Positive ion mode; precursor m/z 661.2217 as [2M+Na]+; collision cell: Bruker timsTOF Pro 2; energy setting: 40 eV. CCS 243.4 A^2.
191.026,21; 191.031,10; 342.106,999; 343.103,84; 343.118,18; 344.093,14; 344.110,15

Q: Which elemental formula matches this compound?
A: C16H18FN3OS
